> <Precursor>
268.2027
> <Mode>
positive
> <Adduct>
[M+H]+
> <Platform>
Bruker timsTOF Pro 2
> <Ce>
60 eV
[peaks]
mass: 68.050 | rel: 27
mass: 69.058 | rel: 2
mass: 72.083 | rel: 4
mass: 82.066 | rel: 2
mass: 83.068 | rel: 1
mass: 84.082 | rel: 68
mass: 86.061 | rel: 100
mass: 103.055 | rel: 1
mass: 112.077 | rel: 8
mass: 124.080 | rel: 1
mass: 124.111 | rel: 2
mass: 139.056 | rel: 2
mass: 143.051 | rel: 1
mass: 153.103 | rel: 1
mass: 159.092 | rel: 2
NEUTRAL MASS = 267.1947
PRECURSOR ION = C14H26N3O2+
FRAGMENTS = 86.061 C4H8NO+, 84.082 C5H10N+, 68.050 C4H6N+
DIAGNOSTIC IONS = 84.082 = tetrahydropyridinium (piperidine type)
FORMULA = C14H25N3O2
RDBE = 4
GROUPS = amide, alcohol, secondary amine, tertiary amine, piperidine, pyrrolidine
SMILES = O=C(C1CC(O)CN1)N1CCCC(N2CCCC2)C1
